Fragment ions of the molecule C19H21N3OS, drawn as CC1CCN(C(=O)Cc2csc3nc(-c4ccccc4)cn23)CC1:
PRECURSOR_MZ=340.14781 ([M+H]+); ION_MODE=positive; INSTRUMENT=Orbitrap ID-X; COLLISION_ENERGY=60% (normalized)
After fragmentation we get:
[117.05681, 8]
[136.11185, 12]
[165.11404, 4]
[169.07575, 7]
[175.03235, 18]
[186.03743, 3]
[213.04805, 22]
[214.05600, 26]
[241.04295, 100]
